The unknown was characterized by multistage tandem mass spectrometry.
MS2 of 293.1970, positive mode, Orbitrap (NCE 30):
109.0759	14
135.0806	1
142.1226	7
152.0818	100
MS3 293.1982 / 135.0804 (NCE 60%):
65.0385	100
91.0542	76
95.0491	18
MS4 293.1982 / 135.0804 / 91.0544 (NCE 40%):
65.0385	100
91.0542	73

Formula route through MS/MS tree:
C15H25N4O2+, minus C6H14N4O gives C9H11O+, minus C2H4O gives C7H7+
Question: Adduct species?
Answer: [M+H]+
Question: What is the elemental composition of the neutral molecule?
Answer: C15H24N4O2
Question: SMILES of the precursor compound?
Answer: CCn1ccnc1CNC(=O)N1CC(C)(C)C2COCC21
